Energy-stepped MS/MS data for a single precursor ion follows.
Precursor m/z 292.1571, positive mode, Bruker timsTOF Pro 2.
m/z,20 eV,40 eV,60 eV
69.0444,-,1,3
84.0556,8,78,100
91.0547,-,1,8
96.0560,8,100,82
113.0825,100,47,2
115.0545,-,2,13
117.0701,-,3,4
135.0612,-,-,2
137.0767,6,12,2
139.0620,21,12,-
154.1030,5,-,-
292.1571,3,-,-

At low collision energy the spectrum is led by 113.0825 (C4H9N4+); at high energy, 84.0556 (C3H6N3+) takes over.
Q: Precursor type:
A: [M+H]+
Q: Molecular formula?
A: C14H18FN5O
Q: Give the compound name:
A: 1-[2-(4-fluoro-2-methylphenyl)ethyl]-3-[(1-methyl-1H-1,2,4-triazol-5-yl)methyl]urea
Q: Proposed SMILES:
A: c1c(F)ccc(CCNC(=O)NCc2ncnn2C)c1C
